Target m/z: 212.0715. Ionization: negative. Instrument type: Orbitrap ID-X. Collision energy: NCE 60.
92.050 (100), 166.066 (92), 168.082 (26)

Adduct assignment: [M-H]-
Formula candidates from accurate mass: C13H11NO2 (-0.9 ppm), C5H15N3O4S (+2.1 ppm), C5H13ClFN5O (-2.3 ppm), C8H12ClN5 (+3.1 ppm), C6H11N7S (-4.2 ppm)
Based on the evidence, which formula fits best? C13H11NO2
Main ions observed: 168.082 C12H10N-; 166.066 C12H8N-; 92.050 C6H6N-
Which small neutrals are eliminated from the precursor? CO2 (carbon dioxide) to 168.082, CH2O2 (formic acid (or H2O + CO)) to 166.066
Predicted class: Benzoic acids and derivatives
Output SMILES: N(c1ccccc1)c1ccccc1C(=O)O
Name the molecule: N-phenylanthranilic acid
